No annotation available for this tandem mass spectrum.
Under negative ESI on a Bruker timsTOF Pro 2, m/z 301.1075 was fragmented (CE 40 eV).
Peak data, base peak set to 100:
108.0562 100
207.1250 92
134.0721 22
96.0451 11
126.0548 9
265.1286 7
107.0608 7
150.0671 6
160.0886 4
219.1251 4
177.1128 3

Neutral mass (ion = [M+Cl]-): 301.1075 - 34.9694 = 266.1381 Da.
Accurate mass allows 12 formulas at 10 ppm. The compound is C12H18N4O3 (+0.8 ppm, 6 rings plus double bonds).
Sub-formulas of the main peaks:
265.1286 C12H17N4O3-, loss of hydrogen chloride (ClH)
207.1250 C10H15N4O-, loss of C2H3ClO2
134.0721 C7H8N3-, loss of C5H10ClNO3
126.0548 C6H8NO2-, loss of C6H10ClN3O
108.0562 C5H6N3-, loss of C7H12ClNO3
107.0608 C6H7N2-, loss of C6H11ClN2O3
96.0451 C5H6NO-, loss of C7H12ClN3O2
Structural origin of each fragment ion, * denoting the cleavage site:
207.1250 *NC1CCOCC1Nc1ccnc(C)n1
134.0721 *CC(*)Nc1ccnc(C)n1
126.0548 *C(=O)NC1CCOCC1*
108.0562 *Nc1ccnc(C)n1
This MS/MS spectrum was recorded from Cc1nccc(NC2COCCC2NC(=O)CO)n1, which has the formula C12H18N4O3.
